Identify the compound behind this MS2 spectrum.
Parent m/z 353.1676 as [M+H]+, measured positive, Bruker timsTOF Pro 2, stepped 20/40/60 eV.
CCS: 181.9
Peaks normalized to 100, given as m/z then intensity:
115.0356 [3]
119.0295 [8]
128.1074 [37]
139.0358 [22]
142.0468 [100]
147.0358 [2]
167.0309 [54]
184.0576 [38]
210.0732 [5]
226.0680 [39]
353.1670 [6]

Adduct [M+H]+ -> M = 353.1676 - 1.0073 = 352.1603 Da
Filtering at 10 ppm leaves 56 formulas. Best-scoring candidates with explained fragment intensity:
C13H28N4O3S2 +0.1 ppm, 96%
C11H22F2N8OS -0.6 ppm, 65%
C18H22F2N2O3 +1.3 ppm, 100%
C11H19F3N8O2 +5.7 ppm, 65%
In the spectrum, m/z 119.0295 is attributed to C8H4F+ from C18H22F2N2O3, which C13H28N4O3S2 cannot reproduce.
The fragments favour C18H22F2N2O3 (+1.3 ppm; RDBE 8).
Assigned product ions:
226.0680 C11H10F2NO2+, loss of C7H13NO
184.0576 C9H8F2NO+, loss of C9H15NO2
167.0309 C9H5F2O+, loss of C9H18N2O2
142.0468 C7H6F2N+, loss of C11H17NO3
128.1074 C7H14NO+, loss of C11H9F2NO2
Structural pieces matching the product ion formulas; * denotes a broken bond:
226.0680 *C(=O)CC(NC(C)=O)c1ccc(F)cc1F
184.0576 *C(NC(C)=O)c1ccc(F)cc1F
167.0309 *C(=O)CC(*)c1ccc(F)cc1F
142.0468 *NC(*)c1ccc(F)cc1F
Structure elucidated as CC(=O)NC(CC(=O)N1CCOCC12CCC2)c1ccc(F)cc1F; its formula is C18H22F2N2O3.
